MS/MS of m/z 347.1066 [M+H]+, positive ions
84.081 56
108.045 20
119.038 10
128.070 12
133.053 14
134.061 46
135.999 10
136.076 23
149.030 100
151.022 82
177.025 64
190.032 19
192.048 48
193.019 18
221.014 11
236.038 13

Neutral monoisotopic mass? 346.0987. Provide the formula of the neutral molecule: C17H18N2O4S. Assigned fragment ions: 221.014 C10H7NO3S+, 192.048 C10H10NOS+, 190.032 C10H8NOS+, 177.025 C9H7NOS+, 149.030 C8H7NS+, 128.070 C6H10NO2+, 108.045 C6H6NO+, 84.081 C5H10N+. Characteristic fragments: 84.081 = tetrahydropyridinium (piperidine type). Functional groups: carboxylic acid, amide, methoxy, benzene ring, piperidine, thiazole. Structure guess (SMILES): COc1ccc(-c2ncc(C(=O)N3CCCCC3C(=O)O)s2)cc1. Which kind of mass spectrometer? Bruker timsTOF Pro 2. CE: 60 eV. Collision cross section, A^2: 184.4.
